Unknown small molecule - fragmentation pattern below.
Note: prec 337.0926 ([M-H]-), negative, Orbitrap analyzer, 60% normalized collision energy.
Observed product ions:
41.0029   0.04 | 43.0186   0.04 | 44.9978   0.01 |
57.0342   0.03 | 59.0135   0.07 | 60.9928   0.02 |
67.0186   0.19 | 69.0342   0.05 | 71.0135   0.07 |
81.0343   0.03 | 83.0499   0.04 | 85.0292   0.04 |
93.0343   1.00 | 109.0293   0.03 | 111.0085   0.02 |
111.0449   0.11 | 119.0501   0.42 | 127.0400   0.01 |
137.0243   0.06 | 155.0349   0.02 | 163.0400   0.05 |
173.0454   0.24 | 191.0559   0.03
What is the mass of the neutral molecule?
338.1002
What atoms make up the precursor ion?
C16H17O8-
Which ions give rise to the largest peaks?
173.0454 C7H9O5-; 119.0501 C8H7O-; 93.0343 C6H5O-
State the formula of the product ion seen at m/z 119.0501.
C8H7O-
Which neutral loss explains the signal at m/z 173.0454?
C9H8O3
Structurally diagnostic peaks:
163.0400 = coumarate, 59.0135 = acetate or sugar cross-ring ion
Chemical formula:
C16H18O8
Ring/double-bond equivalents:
8
Any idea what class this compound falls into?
Organic oxygen compounds > Organooxygen compounds > Alcohols and polyols
NP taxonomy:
Shikimates and Phenylpropanoids / Phenylpropanoids (C6-C3)
Which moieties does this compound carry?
carboxylic acid; ester; phenol; alcohol; benzene ring
Name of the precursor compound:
4-p-Coumaroylquinic acid
Top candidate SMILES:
O=C(C=Cc1ccc(O)cc1)OC1C(O)CC(O)(C(=O)O)CC1O
